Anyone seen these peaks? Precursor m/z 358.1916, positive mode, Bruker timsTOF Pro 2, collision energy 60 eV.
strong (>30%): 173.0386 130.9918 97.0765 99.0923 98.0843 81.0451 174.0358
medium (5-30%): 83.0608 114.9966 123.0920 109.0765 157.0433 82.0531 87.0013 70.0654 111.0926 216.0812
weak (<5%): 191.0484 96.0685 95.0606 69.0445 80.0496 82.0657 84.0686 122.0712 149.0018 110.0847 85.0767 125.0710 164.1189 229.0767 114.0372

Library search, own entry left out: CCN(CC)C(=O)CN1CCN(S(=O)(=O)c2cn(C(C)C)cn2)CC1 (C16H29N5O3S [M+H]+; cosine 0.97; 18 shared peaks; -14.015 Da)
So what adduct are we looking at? [M+H]+
What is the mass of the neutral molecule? 357.1835
Identify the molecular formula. C15H27N5O3S
Parent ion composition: C15H28N5O3S+
Interpreted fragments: 130.9918 C3H3N2O2S+; 123.0920 C7H11N2+; 114.9966 C3H3N2OS+; 99.0923 C5H11N2+; 98.0843 C5H10N2+; 97.0765 C5H9N2+; 83.0608 C4H7N2+; 81.0451 C4H5N2+
Predicted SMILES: CC(C)NC(=O)CN1CCN(S(=O)(=O)c2cn(C(C)C)cn2)CC1
